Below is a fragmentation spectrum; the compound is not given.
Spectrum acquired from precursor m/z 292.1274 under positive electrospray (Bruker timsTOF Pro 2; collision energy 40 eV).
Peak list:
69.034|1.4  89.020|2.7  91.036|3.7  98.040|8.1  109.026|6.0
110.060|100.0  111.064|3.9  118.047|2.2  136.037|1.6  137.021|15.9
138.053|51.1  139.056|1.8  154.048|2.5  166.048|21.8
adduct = [M+H]+
formula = C12H16F3N3O2
smiles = Cc1nc(CNC(=O)C2CNCC2C(F)(F)F)oc1C
